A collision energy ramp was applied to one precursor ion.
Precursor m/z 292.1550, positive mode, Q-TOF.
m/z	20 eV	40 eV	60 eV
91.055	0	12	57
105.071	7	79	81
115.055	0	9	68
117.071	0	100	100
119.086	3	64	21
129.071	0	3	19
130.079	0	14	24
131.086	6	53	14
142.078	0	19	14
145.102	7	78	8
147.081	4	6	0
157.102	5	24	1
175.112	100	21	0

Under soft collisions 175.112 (C12H15O+) leads; under hard collisions 117.071 (C9H9+) leads.
Which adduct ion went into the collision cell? [M+H]+. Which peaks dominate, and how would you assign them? 175.112 C12H15O+; 157.102 C12H13+; 145.102 C11H13+; 142.078 C11H10+; 131.086 C10H11+; 130.079 C10H10+; 129.071 C10H9+; 119.086 C9H11+. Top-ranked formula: C16H21NO4. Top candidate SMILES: Cc1ccc(C2(C(=O)N(C)CC(=O)O)CCOCC2)cc1.
